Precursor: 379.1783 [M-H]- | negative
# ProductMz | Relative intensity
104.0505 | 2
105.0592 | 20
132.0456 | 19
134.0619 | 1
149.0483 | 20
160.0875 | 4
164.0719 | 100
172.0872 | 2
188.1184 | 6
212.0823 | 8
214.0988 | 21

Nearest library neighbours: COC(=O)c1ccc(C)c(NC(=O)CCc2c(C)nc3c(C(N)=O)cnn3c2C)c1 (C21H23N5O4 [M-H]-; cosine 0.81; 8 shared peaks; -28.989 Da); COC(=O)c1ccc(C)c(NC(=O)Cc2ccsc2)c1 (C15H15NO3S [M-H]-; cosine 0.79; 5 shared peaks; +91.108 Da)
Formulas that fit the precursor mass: C18H33FO3S2 (+0.2 ppm), C21H24N4O3 (+1.9 ppm), C13H25F5N4O3 (+2.4 ppm); 68 CHNOPSFCl formulas within 10 ppm
What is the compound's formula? C21H24N4O3
double_bond_equivalents: 12
Annotated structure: COC(=O)c1cccc(NC(=O)CCc2c(C)nc3cc(C)nn3c2C)c1C
What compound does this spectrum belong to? methyl 2-methyl-3-(3-{2,5,7-trimethylpyrazolo[1,5-a]pyrimidin-6-yl}propanamido)benzoate
Which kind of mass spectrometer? Bruker timsTOF Pro 2
Collision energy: 40 eV
CCS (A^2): 203.1
